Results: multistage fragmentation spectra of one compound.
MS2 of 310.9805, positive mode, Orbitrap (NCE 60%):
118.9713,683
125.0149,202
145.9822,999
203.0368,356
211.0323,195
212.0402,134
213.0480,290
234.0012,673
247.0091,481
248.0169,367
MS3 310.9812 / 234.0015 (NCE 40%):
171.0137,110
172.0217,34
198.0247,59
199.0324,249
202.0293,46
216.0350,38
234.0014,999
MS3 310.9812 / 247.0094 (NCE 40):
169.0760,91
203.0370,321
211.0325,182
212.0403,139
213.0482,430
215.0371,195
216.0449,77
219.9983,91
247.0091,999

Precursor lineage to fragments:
C13H9Cl2N2OS+, minus C2H2ClO gives C11H7ClN2S+
C13H9Cl2N2OS+, minus CHClO gives C12H8ClN2S+
Adduct: [M+H]+
Formula: C13H8Cl2N2OS
Smiles: c1(Cl)ccccc1C1=NCC(=O)Nc2sc(Cl)cc21
